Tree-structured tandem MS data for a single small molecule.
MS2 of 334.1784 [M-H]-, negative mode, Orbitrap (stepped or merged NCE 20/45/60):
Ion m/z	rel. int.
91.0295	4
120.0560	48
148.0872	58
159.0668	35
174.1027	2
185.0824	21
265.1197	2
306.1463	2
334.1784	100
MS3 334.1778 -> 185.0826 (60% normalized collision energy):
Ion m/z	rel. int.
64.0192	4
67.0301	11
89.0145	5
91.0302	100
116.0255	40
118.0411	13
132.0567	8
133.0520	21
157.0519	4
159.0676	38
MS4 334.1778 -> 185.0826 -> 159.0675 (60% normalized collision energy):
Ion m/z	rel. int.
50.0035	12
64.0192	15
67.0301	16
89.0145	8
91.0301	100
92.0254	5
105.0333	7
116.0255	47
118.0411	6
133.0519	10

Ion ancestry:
C18H20N7- -(C8H11N3)-> C10H9N4- -(C2H2)-> C8H7N4-
Formula: C18H21N7
Smiles: c1nc(C2CCC2)cc(N2CCN(c3ncnc4cc[nH]c34)CC2)n1
